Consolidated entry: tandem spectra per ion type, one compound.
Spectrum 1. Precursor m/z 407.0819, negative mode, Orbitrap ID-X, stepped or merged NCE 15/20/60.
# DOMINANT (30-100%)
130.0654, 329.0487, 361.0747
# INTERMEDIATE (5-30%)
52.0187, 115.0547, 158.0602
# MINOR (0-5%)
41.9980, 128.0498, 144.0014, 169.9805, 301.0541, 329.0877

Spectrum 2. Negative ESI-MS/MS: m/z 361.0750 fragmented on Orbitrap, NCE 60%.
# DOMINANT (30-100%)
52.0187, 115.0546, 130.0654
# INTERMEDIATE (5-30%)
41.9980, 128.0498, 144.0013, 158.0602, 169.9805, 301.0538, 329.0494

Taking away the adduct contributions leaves 362.0837 from 407.0819 as [M+HCOO]-, 362.0823 from 361.0750 as [M-H]-.
- Top-ranked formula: C18H16ClFN2O3
- Note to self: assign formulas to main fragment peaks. from the [M+HCOO]- precursor, 361.0747 C18H15ClFN2O3-; 329.0487 C17H11ClFN2O2-; 115.0547 C9H7-; 52.0187 C3H2N-
- Structure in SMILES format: COC(=O)N1CCc2ccccc2C1C(=O)Nc1ccc(F)c(Cl)c1
